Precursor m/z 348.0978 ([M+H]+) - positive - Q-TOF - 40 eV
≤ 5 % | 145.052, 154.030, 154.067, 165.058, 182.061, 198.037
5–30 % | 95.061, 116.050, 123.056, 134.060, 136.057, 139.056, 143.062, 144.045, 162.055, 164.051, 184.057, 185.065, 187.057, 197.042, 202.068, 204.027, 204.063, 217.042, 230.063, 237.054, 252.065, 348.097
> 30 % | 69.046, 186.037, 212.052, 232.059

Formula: C14H13F4N3O3. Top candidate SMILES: CC(C(=O)Nc1ccc(OC(F)F)cc1OC(F)F)n1ccnc1.
